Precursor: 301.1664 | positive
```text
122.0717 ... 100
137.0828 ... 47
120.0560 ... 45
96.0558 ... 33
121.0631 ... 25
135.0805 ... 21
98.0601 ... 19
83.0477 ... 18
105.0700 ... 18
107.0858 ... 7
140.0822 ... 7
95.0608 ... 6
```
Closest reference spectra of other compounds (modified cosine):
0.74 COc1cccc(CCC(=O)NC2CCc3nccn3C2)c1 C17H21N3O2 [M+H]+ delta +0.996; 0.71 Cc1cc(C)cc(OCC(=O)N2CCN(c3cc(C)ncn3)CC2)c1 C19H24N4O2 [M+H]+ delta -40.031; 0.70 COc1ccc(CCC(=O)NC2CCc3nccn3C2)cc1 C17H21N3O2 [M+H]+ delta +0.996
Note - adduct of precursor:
[M+H]+
What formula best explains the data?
C16H20N4O2
Give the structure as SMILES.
Cc1ccc(OCC(=O)NC2CCc3ncnn3C2)cc1C
MS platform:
Bruker timsTOF Pro 2
Energy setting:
40 eV
Collision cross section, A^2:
175.4
